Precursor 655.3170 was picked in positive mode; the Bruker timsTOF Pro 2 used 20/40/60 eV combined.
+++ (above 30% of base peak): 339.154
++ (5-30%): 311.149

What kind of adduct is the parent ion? [2M+Na]+. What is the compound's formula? C15H20N6O2. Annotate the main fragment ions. 339.154 C15H20N6NaO2+. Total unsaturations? 9. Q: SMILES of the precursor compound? CCNC(=O)C(NC(=O)c1cncc(-n2ccnn2)c1)C(C)C.
